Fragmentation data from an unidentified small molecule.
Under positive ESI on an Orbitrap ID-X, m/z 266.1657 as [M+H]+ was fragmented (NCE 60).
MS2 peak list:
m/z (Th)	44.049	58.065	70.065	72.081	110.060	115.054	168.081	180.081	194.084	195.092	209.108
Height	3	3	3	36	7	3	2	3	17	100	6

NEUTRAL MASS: 265.1579
FORMULA: C17H19N3
RDBE: 10
GROUPS: tertiary amine; benzene ring; pyridine; piperazine
SMILES: CN1CCN2c3ncccc3Cc3ccccc3C2C1
NAME: mirtazapine
